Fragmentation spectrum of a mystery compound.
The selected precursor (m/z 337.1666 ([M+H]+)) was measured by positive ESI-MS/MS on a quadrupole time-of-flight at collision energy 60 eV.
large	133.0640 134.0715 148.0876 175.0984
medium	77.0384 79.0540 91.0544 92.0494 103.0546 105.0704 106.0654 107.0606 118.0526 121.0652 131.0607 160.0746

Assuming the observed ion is [M+H]+, M is 337.1666 - 1.0073 = 336.1593 Da.
With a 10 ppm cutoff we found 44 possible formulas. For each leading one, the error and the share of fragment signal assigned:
C16H21FN4O3 -1.3 ppm, 100%
C19H20N4O2 +2.1 ppm, 100%
C14H21ClN8 +4.6 ppm, 100%
The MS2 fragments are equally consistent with C19H20N4O2 and with C14H21ClN8; C19H20N4O2 is the formula (+2.1 ppm, RDBE 12).
Fragment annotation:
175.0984 C9H11N4+, loss of C10H10O2
160.0746 C10H10NO+, loss of C9H11N3O
133.0640 C9H9O+, loss of C10H12N4O
121.0652 C8H9O+, loss of C11H12N4O
105.0704 C8H9+, loss of C11H12N4O2
92.0494 C6H6N+, loss of C13H15N3O2
91.0544 C7H7+, loss of C12H14N4O2; benzyl/tropylium
Candidate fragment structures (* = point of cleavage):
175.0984 *Nc1ccccc1-c1nncn1C
133.0640 *CCc1cccc(OC)c1
121.0652 *Cc1cccc(OC)c1
105.0704 *CCc1cccc(*)c1
Assigned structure COc1cccc(CCC(=O)Nc2ccccc2-c2nncn2C)c1; molecular formula C19H20N4O2.
